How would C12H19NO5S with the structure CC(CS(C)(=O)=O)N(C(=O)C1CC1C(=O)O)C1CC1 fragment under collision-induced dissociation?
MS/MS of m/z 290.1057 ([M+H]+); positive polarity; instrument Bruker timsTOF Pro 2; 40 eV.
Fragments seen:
(178.090; 100), (113.024; 89), (84.082; 41), (85.029; 28), (98.097; 27), (121.032; 25), (210.112; 17), (95.016; 10)
